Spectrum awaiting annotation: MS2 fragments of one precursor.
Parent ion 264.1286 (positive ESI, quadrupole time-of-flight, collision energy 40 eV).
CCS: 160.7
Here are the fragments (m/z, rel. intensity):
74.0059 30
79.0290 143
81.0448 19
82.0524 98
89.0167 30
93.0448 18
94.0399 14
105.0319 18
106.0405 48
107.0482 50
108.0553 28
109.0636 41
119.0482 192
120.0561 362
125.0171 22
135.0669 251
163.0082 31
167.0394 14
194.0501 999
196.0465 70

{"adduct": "[M+H]+", "neutral_mass": "263.1205", "precursor_ion": "C12H18N5S+", "fragments": "194.0501 C7H8N5S+, 163.0082 C6H3N4S+, 79.0290 C4H3N2+", "formula": "C12H17N5S", "groups": "thioether", "smiles": "CCC(CC)Sc1nnc(-c2cnccn2)n1C"}
